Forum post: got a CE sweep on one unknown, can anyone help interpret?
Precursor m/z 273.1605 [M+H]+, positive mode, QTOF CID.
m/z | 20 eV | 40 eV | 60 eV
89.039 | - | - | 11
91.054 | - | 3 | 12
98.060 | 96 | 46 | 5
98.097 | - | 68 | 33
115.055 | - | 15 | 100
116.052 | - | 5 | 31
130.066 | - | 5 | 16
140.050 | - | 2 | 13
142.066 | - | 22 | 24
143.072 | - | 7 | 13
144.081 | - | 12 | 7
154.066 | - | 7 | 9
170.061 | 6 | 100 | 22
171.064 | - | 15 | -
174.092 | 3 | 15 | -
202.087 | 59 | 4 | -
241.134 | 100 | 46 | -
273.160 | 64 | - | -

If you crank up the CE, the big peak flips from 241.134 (C15H17N2O+) to 115.055 (C9H7+).
FORMULA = C16H20N2O2
SMILES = COCCn1c(C(=O)N2CCCC2)cc2ccccc21
